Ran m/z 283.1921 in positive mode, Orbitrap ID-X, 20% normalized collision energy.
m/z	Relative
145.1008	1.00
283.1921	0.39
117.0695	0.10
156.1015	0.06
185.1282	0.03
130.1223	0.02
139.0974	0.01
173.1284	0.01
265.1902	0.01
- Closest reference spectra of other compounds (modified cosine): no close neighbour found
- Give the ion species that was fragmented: [M+H]+
- What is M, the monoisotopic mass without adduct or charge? 282.1844
- Which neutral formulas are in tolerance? C17H22N4 (+1.3 ppm), C13H27FO5 (+2.0 ppm), C14H23FN4O (-2.7 ppm), C9H26N6O2S (+3.6 ppm); 5 CHNOPSFCl formulas within 5 ppm
- Formula: C17H22N4
- Top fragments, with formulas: 145.1008 C11H13+; 117.0695 C9H9+
- Putative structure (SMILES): c1nc2n(n1)CC(NCc1ccc(C3CCC3)cc1)CC2
